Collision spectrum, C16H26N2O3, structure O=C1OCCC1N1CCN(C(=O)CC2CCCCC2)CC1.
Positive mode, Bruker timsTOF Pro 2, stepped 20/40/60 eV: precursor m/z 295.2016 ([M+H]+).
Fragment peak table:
[84.068   3 | 97.101   14 | 99.092   2 | 125.097   5 | 128.071   3 | 143.082   11 | 171.114   100 | 295.202   14]
CCS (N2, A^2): 172.7
